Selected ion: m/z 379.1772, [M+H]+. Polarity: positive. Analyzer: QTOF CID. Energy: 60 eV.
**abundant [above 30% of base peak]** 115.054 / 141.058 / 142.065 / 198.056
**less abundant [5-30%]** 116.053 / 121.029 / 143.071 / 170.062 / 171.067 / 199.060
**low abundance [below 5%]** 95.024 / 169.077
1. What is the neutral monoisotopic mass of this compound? 378.1692
2. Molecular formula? C21H22N4O3
3. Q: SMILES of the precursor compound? N1(C(=O)c2ccc(Oc3cccnc3)cc2)CCOC(c2cnn(CC)c2)C1
